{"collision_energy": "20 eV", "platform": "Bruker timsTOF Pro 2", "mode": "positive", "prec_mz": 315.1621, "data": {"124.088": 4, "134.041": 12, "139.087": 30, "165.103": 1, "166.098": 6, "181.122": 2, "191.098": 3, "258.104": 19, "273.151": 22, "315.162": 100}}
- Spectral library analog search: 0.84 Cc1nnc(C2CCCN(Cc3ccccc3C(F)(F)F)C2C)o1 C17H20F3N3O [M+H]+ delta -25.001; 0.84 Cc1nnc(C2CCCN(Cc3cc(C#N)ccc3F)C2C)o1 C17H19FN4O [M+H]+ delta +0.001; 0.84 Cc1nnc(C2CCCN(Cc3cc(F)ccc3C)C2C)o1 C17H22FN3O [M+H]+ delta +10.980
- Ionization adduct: [M+H]+
- Mass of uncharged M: 314.1543
- what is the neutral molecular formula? C17H19FN4O
- Which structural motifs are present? tertiary amine; nitrile; benzene ring; piperidine; aryl fluoride
- SMILES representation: Cc1nnc(C2CCCN(Cc3ccc(F)c(C#N)c3)C2C)o1
